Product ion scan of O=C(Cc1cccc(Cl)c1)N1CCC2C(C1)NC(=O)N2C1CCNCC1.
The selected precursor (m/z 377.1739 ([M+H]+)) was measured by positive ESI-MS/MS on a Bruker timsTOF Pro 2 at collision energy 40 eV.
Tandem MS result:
82.066 (5), 84.082 (100), 125.016 (3), 125.071 (9), 137.072 (6), 142.098 (23), 180.114 (2), 294.102 (22), 360.148 (13), 377.175 (33)
Collision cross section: 179.7
